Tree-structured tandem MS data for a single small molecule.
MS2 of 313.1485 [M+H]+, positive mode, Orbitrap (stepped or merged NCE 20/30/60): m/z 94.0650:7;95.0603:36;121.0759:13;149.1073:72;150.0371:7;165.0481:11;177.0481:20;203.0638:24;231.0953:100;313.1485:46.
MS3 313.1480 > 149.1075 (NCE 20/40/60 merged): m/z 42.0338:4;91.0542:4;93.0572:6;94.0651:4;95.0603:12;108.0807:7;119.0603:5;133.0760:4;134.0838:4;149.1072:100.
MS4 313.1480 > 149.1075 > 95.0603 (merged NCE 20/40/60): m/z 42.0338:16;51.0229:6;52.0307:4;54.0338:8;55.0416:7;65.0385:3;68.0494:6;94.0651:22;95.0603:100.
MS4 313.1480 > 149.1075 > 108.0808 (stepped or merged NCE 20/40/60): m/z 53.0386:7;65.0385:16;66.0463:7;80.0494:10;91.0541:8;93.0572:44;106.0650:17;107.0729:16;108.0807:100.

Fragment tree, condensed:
C17H21N4S+ -(C8H8N2S)-> C9H13N2+ -(C4H6)-> C5H7N2+
C17H21N4S+ -(C8H8N2S)-> C9H13N2+ -(C2H3N)-> C7H10N+
Formula: C17H20N4S
Smiles: c1ccc2sc(N3CCCCC3c3cnn(C)c3)nc2c1C
